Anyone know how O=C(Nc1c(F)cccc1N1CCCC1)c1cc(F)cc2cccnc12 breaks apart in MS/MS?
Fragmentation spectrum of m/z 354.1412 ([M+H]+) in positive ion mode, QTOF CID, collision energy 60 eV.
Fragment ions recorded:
146.0406  100% (C9H5FN+) / 174.0351  40% (C10H5FNO+) / 126.0342  16% (C9H4N+) / 160.0560  13% (C10H7FN+) / 154.0403  6% / 119.0293  3% (C8H4F+) / 99.0233  3% / 133.0451  3% (C9H6F+)
